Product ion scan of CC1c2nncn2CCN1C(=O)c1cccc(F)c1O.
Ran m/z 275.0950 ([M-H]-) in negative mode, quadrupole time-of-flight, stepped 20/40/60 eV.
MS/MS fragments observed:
Big peaks (>30%): 111.0249; 180.0472
Mid-size peaks (5-30%): 91.0180; 275.0947
Small peaks (<5%): 137.0830
CCS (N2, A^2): 169.4
